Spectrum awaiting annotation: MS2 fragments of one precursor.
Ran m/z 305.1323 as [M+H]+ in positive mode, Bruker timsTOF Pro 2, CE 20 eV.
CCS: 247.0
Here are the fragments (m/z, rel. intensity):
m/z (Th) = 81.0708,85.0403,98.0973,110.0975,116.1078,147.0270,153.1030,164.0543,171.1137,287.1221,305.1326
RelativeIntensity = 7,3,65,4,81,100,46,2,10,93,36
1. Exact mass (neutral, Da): 304.1245
2. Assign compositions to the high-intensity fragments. 287.1221 C16H19N2OS+, 147.0270 C9H7S+, 116.1078 C6H14NO+
3. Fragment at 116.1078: C6H14NO+
4. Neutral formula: C16H20N2O2S
5. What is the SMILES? O=C(NCc1cc2ccccc2s1)NCC1CCCC1O
